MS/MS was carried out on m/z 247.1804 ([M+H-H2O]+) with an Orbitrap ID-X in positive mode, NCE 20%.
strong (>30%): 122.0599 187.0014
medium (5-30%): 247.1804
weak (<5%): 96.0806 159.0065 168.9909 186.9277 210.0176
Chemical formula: C15H24N2O2
Structure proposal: Cc1ccc(C(=O)NCC2(O)CCCCCC2)n1C
